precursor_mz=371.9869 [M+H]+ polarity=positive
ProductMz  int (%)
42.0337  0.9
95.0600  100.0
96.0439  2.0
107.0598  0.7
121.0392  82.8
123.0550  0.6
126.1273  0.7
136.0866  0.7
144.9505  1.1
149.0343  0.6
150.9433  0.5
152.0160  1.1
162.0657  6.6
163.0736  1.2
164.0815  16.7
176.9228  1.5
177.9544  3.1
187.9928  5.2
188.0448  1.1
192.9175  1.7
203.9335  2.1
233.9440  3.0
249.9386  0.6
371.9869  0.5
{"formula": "C13H10ClN3O4S2", "fragments": "187.9928 C7H7ClNOS+, 164.0815 C8H10N3O+, 162.0657 C8H8N3O+, 121.0392 C6H5N2O+, 95.0600 C5H7N2+", "rdbe": "10", "class": "Carboxylic acids and derivatives / Amino acids, peptides, and analogues", "smiles": "CN1C(C(=O)Nc2ccccn2)=C(O)c2sc(Cl)cc2S1(=O)=O", "name": "Lornoxicam", "instrument": "Orbitrap ID-X", "collision_energy": "NCE 30%"}
